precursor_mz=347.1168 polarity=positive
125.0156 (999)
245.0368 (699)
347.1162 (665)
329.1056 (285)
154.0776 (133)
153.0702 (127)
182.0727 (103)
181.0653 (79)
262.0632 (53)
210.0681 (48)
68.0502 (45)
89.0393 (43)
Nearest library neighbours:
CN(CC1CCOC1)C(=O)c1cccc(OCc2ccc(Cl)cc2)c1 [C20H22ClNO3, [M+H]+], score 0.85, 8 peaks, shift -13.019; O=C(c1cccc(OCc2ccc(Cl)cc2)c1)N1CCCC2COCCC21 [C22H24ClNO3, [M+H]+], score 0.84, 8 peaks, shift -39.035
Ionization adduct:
[M+H]+
Molecular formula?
C18H19ClN2O3
Can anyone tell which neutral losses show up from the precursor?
H2O (water) to 329.1056
Which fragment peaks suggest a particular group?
125.0156 = chlorobenzyl
Which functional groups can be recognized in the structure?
amide; alcohol; secondary amine; benzene ring; pyrrolidine; aryl chloride
Suggested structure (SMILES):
O=C(NC1CNCC1O)c1cccc(OCc2cccc(Cl)c2)c1
Instrument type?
Bruker timsTOF Pro 2
Which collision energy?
20/40/60 eV combined
Collision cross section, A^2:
183.3
